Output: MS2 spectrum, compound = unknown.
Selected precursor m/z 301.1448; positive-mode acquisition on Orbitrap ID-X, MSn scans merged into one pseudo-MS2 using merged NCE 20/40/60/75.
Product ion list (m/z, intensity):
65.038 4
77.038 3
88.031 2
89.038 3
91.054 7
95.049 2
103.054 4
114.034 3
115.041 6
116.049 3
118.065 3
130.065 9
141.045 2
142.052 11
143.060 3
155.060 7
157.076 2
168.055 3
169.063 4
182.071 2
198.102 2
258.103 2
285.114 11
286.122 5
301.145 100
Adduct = [M+H]+
Formula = C19H16N4
Groups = benzene ring, imidazole, pyrimidine
Smiles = Cc1ccc(-n2c(C)nc3ncnc(-c4ccccc4)c32)cc1
Name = 8-methyl-7-(4-methylphenyl)-6-phenyl-7H-purine
